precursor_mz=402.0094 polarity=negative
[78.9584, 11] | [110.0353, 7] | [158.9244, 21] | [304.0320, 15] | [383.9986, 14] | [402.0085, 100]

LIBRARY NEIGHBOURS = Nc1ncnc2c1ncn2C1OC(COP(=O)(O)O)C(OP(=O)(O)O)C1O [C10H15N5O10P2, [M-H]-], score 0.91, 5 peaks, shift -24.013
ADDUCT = [M-H]-
NEUTRAL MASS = 403.0182
FORMULA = C9H15N3O11P2
CLASS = Pyrimidine nucleotides / Pyrimidine ribonucleotides
NAME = Cytidine 5'-diphosphate
SMILES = n1c(N)ccn(C2OC(COP(=O)(O)OP(=O)(O)O)C(O)C2O)c1=O
MAIN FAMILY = Hominidae
INSTRUMENT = Orbitrap ID-X
COLLISION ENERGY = NCE 20%
